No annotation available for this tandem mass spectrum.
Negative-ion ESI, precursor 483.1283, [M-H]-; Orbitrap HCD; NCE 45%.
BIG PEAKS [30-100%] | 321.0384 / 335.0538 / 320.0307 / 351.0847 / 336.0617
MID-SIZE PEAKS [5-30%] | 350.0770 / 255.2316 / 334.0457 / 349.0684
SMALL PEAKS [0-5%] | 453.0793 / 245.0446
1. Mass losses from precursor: C5H8O4 (an anhydropentose) to 351.0847
2. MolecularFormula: C25H24O10
3. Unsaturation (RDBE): 14
4. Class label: Carbohydrates and carbohydrate conjugates
5. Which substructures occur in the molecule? phenol; alcohol; methoxy; benzene ring; furan
6. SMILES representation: COc1c(-c2ccc(O)cc2)cc(OC)c2c1oc1cc(O)c(OC3OC(CO)C(O)C3O)cc12
